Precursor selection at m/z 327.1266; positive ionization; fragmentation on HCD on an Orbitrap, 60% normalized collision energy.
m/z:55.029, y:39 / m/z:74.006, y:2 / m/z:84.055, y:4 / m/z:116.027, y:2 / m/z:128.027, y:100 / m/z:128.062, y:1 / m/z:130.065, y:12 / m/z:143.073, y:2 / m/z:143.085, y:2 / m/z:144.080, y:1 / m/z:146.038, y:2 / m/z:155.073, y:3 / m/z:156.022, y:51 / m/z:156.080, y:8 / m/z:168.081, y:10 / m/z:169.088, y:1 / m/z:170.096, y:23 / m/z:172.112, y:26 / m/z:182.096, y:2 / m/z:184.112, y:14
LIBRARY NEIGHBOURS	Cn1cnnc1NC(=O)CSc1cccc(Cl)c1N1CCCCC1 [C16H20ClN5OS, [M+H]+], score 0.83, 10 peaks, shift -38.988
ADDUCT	[M+H]+
FORMULA	C17H18N4OS
FRAGMENTS	184.112 C13H14N+; 172.112 C12H14N+; 170.096 C12H12N+; 168.081 C12H10N+; 156.080 C11H10N+; 156.022 C5H6N3OS+; 130.065 C9H8N+; 128.027 C4H6N3S+
SMILES	Cn1cnnc1SCC(=O)n1c2c(c3ccccc31)CCCC2
